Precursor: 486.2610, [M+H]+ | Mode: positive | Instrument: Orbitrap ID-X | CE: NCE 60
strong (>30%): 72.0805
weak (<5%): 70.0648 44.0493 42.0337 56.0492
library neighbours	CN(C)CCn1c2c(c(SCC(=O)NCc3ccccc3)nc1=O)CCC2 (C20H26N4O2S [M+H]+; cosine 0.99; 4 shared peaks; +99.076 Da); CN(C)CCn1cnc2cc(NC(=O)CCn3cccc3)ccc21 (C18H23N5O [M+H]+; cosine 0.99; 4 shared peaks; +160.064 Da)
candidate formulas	C27H31N7O2 (-0.4 ppm), C25H44NO2PS2 (-2.9 ppm), C26H44ClNOS2 (-3.2 ppm), C26H35F4NO3 (-3.3 ppm), C18H37ClF5N5O2 (-3.9 ppm); 72 CHNOPSFCl formulas within 5 ppm
formula	C27H31N7O2
fragments	72.0805 C4H10N+; 70.0648 C4H8N+
class	Benzenoids > Benzene and substituted derivatives > Anilides
smiles	c1(Nc2nccc(-c3c[nH]c4ccccc34)n2)cc(NC(=O)C=C)c(N(C)CCN(C)C)cc1OC
